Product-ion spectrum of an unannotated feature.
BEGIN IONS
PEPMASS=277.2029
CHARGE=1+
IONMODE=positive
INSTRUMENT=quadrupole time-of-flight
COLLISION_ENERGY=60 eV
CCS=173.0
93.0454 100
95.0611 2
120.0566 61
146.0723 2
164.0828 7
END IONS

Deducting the [M+H]+ adduct from the precursor gives 277.2029 - 1.0073 = 276.1956 Da.
A 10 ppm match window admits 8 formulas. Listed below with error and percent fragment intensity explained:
C12H25FN4O2 -1.9 ppm, 100%
C15H24N4O +2.2 ppm, 100%
C13H29N2O2P -3.8 ppm, 41%
Fragment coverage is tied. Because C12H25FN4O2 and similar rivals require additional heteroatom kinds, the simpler C15H24N4O is chosen (+2.2 ppm; RDBE 6).
Assigned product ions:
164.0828 C8H10N3O+, loss of C7H15N
120.0566 C6H6N3+, loss of C9H19NO
93.0454 C5H5N2+, loss of C10H20N2O
Rough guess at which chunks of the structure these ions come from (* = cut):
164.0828 *CCNC(=O)c1ccnc(C)n1
93.0454 *c1ccnc(C)n1
Record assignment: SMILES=n1c(C(=O)NCCNC2CCCCCC2)ccnc1C; formula=C15H24N4O
